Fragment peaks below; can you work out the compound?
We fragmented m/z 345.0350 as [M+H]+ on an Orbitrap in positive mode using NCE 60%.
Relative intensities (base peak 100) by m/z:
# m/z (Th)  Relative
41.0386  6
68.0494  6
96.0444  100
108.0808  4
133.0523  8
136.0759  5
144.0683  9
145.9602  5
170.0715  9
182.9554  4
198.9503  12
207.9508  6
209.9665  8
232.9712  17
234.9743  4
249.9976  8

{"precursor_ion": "C15H14BrN4O+", "fragments": "232.9712 C10H6BrN2+; 209.9665 C7H5BrN3+; 170.0715 C10H8N3+; 144.0683 C9H8N2+; 96.0444 C5H6NO+", "formula": "C15H13BrN4O", "rdbe": "11", "groups": "nitrile; pyridine; aryl bromide", "smiles": "N#Cc1cc(Br)cnc1N1CC(COc2cccnc2)C1"}
